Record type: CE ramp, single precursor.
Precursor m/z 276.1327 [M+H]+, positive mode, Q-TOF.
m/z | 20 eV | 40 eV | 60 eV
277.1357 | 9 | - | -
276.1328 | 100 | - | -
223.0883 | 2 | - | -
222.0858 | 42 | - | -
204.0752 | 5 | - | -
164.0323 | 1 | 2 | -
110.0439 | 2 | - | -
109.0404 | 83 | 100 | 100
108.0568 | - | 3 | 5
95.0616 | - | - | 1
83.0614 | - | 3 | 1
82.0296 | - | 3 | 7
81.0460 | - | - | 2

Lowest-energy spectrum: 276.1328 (C12H17F3N3O+) on top. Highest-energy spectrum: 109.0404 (C5H5N2O+) on top.
{"formula": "C12H16F3N3O", "smiles": "FC(F)(F)CCN(CC1CC1)C(=O)c1cnn(C)c1", "name": "N-(cyclopropylmethyl)-1-methyl-N-(3,3,3-trifluoropropyl)-1H-pyrazole-4-carboxamide"}
